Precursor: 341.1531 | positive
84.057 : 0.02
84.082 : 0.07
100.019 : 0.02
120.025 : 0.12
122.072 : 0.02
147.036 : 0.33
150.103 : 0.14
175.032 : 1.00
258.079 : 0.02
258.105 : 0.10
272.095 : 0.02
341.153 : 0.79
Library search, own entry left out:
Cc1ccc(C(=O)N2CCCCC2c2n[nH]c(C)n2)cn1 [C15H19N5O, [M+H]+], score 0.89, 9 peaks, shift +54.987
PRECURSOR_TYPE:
[M+H]+
Identify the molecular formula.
C17H17FN6O
Structure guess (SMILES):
Cc1nc(C2CCCCN2C(=O)c2cc3nccnc3cc2F)n[nH]1
MS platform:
Bruker timsTOF Pro 2
Collision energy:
20/40/60 eV combined
CCS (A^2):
181.4
